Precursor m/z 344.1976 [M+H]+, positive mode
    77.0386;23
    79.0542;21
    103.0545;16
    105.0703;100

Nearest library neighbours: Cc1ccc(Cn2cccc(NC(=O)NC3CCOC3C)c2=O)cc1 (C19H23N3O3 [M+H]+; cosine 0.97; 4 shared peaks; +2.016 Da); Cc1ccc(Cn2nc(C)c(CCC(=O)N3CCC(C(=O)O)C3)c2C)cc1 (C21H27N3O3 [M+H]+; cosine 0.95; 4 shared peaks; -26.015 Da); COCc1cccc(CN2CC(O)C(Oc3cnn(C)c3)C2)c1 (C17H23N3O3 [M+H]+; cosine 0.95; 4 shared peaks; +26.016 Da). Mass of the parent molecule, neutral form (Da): 343.1896. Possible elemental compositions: C19H25N3O3 (+2.1 ppm), C16H32ClF2NS (-2.6 ppm), C14H31F2N3S2 (-7.1 ppm); 40 CHNOPSFCl formulas within 10 ppm. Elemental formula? C19H25N3O3. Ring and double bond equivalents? 9. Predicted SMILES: COCc1nocc1C(=O)NC1CCN(Cc2cccc(C)c2)CC1. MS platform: Bruker timsTOF Pro 2. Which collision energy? 60 eV. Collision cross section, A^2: 184.2.
